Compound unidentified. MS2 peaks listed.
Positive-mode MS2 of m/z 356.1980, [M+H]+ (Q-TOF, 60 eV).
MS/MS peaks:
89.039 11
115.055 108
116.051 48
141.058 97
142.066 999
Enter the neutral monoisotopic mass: 355.1896. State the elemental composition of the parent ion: C20H26N3O3+. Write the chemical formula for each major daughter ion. 142.066 C10H8N+; 141.058 C10H7N+; 116.051 C8H6N+. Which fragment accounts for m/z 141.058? C10H7N+. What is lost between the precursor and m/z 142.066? C10H18N2O3. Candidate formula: C20H25N3O3. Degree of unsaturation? 10. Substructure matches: carboxylic acid; amide; tertiary amine; benzene ring; pyridine. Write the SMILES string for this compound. CC(=O)N(CC(=O)O)C1CCCN(Cc2cccc3cccnc23)CC1.
